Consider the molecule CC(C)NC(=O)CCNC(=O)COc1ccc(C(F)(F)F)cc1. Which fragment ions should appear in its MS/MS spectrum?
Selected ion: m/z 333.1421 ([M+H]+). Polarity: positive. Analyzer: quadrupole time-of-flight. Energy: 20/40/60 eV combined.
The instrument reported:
Minor (below 5%): 143.0316	171.1133 [C8H15N2O2+]	204.0641 [C9H9F3NO+]
Moderate (5-30%): 112.0404	114.0921 [C6H12NO+]	127.0366	147.0430 [C9H7O2+]	173.0330	220.0585 [C9H9F3NO2+]	232.0589 [C10H9F3NO2+]	253.0792	313.1373 [C15H19F2N2O3+]	333.1427 [C15H20F3N2O3+]
Major (above 30% of base peak): 145.0268 [C7H4F3+]	175.0375 [C8H6F3O+]	274.0695 [C12H11F3NO3+]
CCS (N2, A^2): 184.8
